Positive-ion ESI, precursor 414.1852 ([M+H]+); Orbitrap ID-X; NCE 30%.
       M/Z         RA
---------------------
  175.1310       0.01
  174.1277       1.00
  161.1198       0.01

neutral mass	413.1773
formula	C22H27N3O3S
fragments	174.1277 C12H16N+
smiles	Cc1cc(C)c2c(c1)N(CC(=O)N1c3ccc(S(N)(=O)=O)cc3CC1C)CCC2
